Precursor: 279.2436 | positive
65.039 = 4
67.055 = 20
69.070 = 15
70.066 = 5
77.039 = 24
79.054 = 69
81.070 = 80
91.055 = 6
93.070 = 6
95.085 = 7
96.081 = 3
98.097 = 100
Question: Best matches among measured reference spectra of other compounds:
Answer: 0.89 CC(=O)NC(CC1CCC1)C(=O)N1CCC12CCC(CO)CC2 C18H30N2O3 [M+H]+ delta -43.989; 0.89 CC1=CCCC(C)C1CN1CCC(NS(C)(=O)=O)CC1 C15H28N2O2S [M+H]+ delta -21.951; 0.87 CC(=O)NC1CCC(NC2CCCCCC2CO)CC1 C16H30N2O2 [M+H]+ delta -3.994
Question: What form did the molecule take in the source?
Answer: [M+H]+
Question: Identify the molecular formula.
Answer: C17H30N2O
Question: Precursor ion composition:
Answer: C17H31N2O+
Question: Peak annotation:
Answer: 98.097 C6H12N+, 95.085 C7H11+, 91.055 C7H7+, 81.070 C6H9+, 79.054 C6H7+, 77.039 C6H5+, 69.070 C5H9+, 67.055 C5H7+
Question: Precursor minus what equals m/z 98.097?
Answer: C11H19NO
Question: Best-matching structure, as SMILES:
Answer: CC1CCN(C(=O)CC(C2CCC2)C2CCC2)CC1N
Question: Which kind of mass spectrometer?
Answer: Bruker timsTOF Pro 2
Question: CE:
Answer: 60 eV
Question: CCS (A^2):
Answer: 175.0
